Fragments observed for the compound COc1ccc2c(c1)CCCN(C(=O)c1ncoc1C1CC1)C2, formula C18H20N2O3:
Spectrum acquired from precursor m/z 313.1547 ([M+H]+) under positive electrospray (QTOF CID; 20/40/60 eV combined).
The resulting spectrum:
(91.055; 6) "C7H7+"
(103.055; 3) "C8H7+"
(105.070; 13) "C8H9+"
(108.045; 3) "C6H6NO+"
(116.062; 2) "C9H8+"
(121.065; 3) "C8H9O+"
(128.062; 2) "C10H8+"
(129.070; 3) "C10H9+"
(131.049; 5) "C9H7O+"
(131.086; 4) "C10H11+"
(135.081; 10) "C9H11O+"
(136.040; 7) "C7H6NO2+"
(146.073; 11) "C10H10O+"
(153.066; 2) "C7H9N2O2+"
(161.096; 100) "C11H13O+"
Collision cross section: 172.9
